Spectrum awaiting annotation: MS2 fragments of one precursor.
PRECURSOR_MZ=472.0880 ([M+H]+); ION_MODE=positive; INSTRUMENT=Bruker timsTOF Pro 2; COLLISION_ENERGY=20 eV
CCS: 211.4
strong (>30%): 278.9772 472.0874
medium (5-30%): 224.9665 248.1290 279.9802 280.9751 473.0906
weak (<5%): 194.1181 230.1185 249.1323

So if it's [M+H]+, the molecule itself is 472.0880 - 1.0073 = 471.0807 Da.
Elemental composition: C22H22BrN3O4, +2.9 ppm, RDBE 13.
Going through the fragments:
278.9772 C11H8BrN2O2+, loss of C11H15NO2
248.1290 C14H18NO3+, loss of C8H5BrN2O
224.9665 C8H6BrN2O+, loss of C14H17NO3
194.1181 C11H16NO2+, loss of C11H7BrN2O2
Compound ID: 3-(6-bromo-4-oxo-3,4-dihydroquinazolin-3-yl)-N-(5-ethoxy-2-methyl-2,3-dihydro-1-benzofuran-6-yl)propanamide; molecular formula C22H22BrN3O4; SMILES O=C(CCn1cnc2ccc(Br)cc2c1=O)Nc1cc2c(cc1OCC)CC(C)O2
